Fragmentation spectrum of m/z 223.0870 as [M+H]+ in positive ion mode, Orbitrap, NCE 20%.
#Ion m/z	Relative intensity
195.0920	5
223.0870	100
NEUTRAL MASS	222.0793
PRECURSOR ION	C14H11N2O+
FRAGMENTS	195.0920 C13H11N2+
NEUTRAL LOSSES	CO (carbon monoxide) to 195.0920
FORMULA	C14H10N2O
RDBE	11
CLASS	Indolines
GROUPS	lactam, benzene ring, pyridine
SMILES	O=C1Nc2ccccc2C1=Cc1ccccn1
